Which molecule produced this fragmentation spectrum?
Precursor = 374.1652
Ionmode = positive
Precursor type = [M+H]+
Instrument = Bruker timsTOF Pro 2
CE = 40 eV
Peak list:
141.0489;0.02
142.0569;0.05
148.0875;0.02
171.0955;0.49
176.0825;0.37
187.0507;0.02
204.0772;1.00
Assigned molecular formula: C18H23N5O2S
In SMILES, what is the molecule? c1c(=O)[nH]n2c(C)c(CC(=O)N(C)c3nc(C(C)CC)cs3)c(C)nc12
